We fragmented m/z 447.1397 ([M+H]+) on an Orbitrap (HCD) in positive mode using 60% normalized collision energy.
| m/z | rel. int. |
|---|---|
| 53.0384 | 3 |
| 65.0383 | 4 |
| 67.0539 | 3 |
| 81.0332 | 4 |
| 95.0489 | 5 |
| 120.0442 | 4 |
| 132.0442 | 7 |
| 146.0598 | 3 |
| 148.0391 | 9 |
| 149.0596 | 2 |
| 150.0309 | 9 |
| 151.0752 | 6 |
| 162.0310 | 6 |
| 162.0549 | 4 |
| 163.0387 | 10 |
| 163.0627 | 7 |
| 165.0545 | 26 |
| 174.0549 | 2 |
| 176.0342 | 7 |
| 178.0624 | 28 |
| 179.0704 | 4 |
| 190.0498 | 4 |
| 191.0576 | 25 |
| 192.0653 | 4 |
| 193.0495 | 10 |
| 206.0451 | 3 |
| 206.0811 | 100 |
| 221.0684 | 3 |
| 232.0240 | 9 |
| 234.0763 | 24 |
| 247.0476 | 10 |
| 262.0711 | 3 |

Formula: C21H22N2O9
Fragments: 247.0476 C12H9NO5+; 234.0763 C12H12NO4+; 206.0811 C11H12NO3+; 193.0495 C10H9O4+; 191.0576 C10H9NO3+; 178.0624 C10H10O3+; 165.0545 C9H9O3+; 163.0387 C9H7O3+
Class: Phenylpropanoids and polyketides > Coumarins and derivatives
Smiles: COc1ccc2cc(N(C)C(=O)C3=NOC4C(O)C=CC(O)C4(O)C3)c(=O)oc2c1OC
Name: trichodermamide C
Reported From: Penicillium citrinum
